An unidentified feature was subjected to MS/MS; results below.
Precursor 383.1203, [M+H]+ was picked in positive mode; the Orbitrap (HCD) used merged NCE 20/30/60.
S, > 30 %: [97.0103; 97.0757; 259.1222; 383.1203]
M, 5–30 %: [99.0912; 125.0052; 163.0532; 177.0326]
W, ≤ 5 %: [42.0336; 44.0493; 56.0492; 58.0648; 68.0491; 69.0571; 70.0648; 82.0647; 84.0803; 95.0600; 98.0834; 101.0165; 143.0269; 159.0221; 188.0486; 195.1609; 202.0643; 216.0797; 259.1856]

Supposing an [M+H]+ ion, M works out to 383.1203 - 1.0073 = 382.1130 Da.
Formula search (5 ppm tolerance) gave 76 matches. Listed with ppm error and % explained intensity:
C15H24ClFN2O4S +0.2 ppm, 100%
C14H24FN2O5PS +0.7 ppm, 100%
C16H22N4O3S2 -0.8 ppm, 100%
C13H20F2N4O5S +2.0 ppm, 100%
Equal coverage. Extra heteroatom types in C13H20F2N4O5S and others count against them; C16H22N4O3S2 stands (-0.8 ppm, RDBE 8).
Candidate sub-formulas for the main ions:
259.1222 C10H19N4O2S+, loss of C6H4OS
163.0532 C5H11N2O2S+, loss of C11H12N2OS
125.0052 C6H5OS+, loss of C10H18N4O2S
99.0912 C5H11N2+, loss of C11H12N2O3S2
98.0834 C5H10N2+, loss of C11H13N2O3S2
97.0757 C5H9N2+, loss of C11H14N2O3S2
97.0103 C5H5S+, loss of C11H18N4O3S
44.0493 C2H6N+, loss of C14H17N3O3S2
Suggested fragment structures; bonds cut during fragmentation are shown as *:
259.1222 *N1CCCN(S(=O)(=O)c2cn(C)c(C)n2)CC1
163.0532 *N1CCCN(S(*)(=O)=O)CC1
125.0052 *C(=O)Cc1cccs1
99.0912 *N1CCCN(*)CC1
The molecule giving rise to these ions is Cc1nc(S(=O)(=O)N2CCCN(C(=O)Cc3cccs3)CC2)cn1C (C16H22N4O3S2).
